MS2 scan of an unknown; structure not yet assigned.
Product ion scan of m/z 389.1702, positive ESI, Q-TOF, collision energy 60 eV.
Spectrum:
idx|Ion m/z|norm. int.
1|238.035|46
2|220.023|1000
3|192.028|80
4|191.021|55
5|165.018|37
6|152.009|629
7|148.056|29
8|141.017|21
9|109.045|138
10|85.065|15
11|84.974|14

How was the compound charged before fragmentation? [M+H]+. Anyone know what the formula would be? C21H25FN2O2S. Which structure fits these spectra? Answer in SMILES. O=C(c1csc(Cc2cccc(F)c2)n1)N(CC1CCCO1)C1CCCC1.
